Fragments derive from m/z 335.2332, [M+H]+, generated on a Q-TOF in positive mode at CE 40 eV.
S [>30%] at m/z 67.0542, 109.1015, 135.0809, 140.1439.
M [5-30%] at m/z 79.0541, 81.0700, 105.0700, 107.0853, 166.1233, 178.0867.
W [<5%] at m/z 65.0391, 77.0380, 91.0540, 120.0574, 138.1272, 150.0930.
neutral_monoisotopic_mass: 334.2256. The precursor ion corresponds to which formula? C19H31N2O3+. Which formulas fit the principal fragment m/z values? 140.1439 C9H18N+; 135.0809 C9H11O+; 109.1015 C8H13+; 107.0853 C8H11+; 67.0542 C5H7+. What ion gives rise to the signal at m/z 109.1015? C8H13+. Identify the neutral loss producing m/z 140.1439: C10H13NO3. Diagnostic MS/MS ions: 91.0540 = benzyl/tropylium; 77.0380 = phenyl. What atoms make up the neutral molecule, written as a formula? C19H30N2O3. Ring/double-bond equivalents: 6. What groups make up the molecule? alcohol, methoxy, urea, benzene ring. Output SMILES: C(Cc1ccccc1OC)NC(=O)N(C)CC1(O)CCCCCC1.
